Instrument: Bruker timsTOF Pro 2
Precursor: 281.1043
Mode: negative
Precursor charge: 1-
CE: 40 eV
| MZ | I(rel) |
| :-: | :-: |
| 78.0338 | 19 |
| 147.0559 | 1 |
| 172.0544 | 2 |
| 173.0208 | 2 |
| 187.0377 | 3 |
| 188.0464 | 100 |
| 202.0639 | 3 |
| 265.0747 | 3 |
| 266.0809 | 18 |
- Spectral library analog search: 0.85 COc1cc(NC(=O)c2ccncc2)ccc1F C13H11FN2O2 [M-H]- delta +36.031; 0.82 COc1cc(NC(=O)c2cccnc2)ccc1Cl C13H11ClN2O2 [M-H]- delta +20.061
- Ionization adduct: [M-H]-
- Possible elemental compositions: C15H14N4O2 (-0.4 ppm), C10H14F4N4O (+4.3 ppm), C13H13F3N4 (+8.3 ppm); 27 CHNOPSFCl formulas within 10 ppm
- What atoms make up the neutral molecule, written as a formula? C15H14N4O2
- Which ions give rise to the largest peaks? 266.0809 C14H10N4O2-; 188.0464 C9H6N3O2-; 78.0338 C5H4N-
- What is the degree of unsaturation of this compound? 11
- Structure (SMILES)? Cn1c(=O)n(C)c2cc(NC(=O)c3cccnc3)ccc21
